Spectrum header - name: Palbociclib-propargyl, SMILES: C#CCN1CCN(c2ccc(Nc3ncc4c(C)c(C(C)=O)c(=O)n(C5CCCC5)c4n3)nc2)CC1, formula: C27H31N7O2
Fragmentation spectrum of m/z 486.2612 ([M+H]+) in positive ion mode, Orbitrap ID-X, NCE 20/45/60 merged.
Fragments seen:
56.0492 202
65.0382 75
67.0538 230
70.0647 60
81.0444 50
82.0647 50
94.0646 442
96.0803 45
121.0755 273
171.0912 40
200.1178 187
201.0768 105
219.0876 58
305.1146 127
319.1300 63
323.1254 562
337.1405 306
378.1674 218
418.1985 999
486.2608 956
